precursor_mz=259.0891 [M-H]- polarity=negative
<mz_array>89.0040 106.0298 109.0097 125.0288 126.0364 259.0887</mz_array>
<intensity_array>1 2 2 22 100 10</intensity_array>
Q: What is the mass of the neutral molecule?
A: 260.0961
Q: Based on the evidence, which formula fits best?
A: C14H13FN2O2
Q: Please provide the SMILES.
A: O=C(CCc1ccccn1)Nc1cc(F)ccc1O
Q: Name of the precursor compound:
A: N-(5-fluoro-2-hydroxyphenyl)-3-(pyridin-2-yl)propanamide
Q: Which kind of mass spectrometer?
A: Bruker timsTOF Pro 2
Q: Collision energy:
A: stepped 20/40/60 eV
Q: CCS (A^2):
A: 158.2
